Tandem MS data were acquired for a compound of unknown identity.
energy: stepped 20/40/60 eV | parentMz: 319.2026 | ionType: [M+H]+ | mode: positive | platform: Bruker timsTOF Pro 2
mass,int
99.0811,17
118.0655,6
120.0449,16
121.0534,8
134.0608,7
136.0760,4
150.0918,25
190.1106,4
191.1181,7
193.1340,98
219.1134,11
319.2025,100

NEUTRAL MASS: 318.1943
PRECURSOR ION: C18H27N2O3+
FORMULA: C18H26N2O3
GROUPS: amide, methoxy, aniline nitrogen, benzene ring, piperazine
SMILES: N1(c2ccccc2OC)CCN(C(=O)C2CCCOC2C)CC1
